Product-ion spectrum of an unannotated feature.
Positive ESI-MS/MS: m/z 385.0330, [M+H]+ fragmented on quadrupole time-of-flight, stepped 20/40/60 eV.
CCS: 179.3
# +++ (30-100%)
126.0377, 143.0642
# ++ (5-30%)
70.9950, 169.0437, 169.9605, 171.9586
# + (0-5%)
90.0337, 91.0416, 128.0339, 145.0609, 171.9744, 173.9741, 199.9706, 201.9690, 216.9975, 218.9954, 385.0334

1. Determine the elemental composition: C14H17BrN4O2S
2. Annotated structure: CCc1nc(CNC(=O)NCc2cc(Br)cnc2OC)cs1
